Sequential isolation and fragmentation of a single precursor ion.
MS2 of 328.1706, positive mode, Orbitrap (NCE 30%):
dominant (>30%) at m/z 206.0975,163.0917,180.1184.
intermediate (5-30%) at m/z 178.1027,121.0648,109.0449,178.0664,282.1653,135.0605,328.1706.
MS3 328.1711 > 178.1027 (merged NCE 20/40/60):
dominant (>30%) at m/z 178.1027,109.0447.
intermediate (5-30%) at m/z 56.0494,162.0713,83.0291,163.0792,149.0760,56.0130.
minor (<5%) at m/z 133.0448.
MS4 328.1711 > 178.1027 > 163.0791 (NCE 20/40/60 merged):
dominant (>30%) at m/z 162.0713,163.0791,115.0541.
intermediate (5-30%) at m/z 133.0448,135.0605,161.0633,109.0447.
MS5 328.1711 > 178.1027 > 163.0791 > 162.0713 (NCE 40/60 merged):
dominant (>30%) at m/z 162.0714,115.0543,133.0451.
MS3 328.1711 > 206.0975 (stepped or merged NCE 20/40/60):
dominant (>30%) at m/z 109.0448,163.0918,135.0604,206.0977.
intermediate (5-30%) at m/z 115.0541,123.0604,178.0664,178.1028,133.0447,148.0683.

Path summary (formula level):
C20H23FNO2+ -(C9H10O2)-> C11H13FN+ -(CH3)-> C10H10FN+ -(H)-> C10H9FN+
C20H23FNO2+ -(C8H10O)-> C12H13FNO+
Question: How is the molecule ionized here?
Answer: [M+H]+
Question: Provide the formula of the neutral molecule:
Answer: C20H22FNO2
Question: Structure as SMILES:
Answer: O=C(C(O)Cc1ccccc1)N1CCC(c2ccc(F)cc2)CC1
